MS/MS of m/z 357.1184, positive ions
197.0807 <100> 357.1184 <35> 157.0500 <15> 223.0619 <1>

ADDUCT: [M+Na]+
FORMULA: C16H14N8O
FRAGMENTS: 197.0807 C9H10N4Na+
GROUPS: urea; benzene ring; pyridine
SMILES: c1cccc2nc(NC(=O)NCc3nncn3-c3ccccc3)nn12
INSTRUMENT: Bruker timsTOF Pro 2
COLLISION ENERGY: 20 eV
CCS: 186.7
